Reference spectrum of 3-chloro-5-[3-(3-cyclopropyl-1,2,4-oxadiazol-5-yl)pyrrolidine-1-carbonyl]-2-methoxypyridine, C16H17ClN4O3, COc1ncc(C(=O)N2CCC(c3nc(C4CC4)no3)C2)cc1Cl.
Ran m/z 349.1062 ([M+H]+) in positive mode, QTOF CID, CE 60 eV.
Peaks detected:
# m/z;intensidade
170.0016;1.00
142.0063;0.77
126.9829;0.64
72.9850;0.52
114.0114;0.45
98.9879;0.23
128.9748;0.21
87.0005;0.21
CCS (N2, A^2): 181.8
